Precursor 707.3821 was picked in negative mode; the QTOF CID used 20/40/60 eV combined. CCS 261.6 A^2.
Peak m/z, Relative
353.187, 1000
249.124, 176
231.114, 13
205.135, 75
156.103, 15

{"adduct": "[2M-H]-", "formula": "C21H26N2O3", "fragments": "353.187 C21H25N2O3-, 249.124 C13H17N2O3-, 205.135 C12H17N2O-", "smiles": "O=C(O)CCC1CCCN(C(=O)c2cccn2CCc2ccccc2)C1"}
